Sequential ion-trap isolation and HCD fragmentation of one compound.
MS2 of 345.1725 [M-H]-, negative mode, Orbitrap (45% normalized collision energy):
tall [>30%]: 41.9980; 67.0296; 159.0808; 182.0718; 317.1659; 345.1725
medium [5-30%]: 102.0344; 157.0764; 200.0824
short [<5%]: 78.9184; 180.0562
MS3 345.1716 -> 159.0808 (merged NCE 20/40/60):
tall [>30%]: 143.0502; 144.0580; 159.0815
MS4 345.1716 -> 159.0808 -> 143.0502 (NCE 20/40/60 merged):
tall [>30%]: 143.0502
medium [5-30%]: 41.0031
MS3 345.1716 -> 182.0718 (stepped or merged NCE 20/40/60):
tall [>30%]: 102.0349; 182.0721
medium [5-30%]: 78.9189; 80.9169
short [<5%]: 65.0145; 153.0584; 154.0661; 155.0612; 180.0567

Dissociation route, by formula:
C21H21N4O- -(C10H13NO)-> C11H8N3-
1. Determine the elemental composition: C21H22N4O
2. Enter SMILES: CC(C)c1ccc(C=NNC(=O)c2cccc(Cn3cccn3)c2)cc1
